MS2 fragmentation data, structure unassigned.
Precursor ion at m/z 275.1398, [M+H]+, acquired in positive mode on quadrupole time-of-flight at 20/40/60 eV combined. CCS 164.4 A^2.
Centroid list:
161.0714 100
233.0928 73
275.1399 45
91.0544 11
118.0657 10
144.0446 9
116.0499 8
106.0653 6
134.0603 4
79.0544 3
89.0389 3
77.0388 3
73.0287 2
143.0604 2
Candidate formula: C15H18N2O3
Inferred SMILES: Cc1cccc2c(=O)n(CCC(=O)OC(C)C)cnc12
